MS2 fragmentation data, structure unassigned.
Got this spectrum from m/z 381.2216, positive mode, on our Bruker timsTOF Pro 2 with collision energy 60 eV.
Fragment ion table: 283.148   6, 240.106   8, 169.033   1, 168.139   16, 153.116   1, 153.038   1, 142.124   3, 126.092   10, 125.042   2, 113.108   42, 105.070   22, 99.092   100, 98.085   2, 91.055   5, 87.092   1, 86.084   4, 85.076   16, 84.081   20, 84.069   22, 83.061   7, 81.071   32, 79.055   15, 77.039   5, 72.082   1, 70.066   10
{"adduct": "[M+H]+", "neutral_mass": "380.2134", "fragments": "168.139 C10H18NO+; 113.108 C6H13N2+; 105.070 C8H9+; 99.092 C5H11N2+; 85.076 C4H9N2+; 84.081 C5H10N+; 84.069 C4H8N2+; 81.071 C6H9+", "formula": "C20H32N2O3S", "rdbe": "6", "smiles": "Cc1ccc(C)c(S(=O)(=O)CCN2CCN(C(=O)CCC(C)C)CC2)c1", "name": "1-{4-[2-(2,5-dimethylbenzenesulfonyl)ethyl]piperazin-1-yl}-4-methylpentan-1-one"}
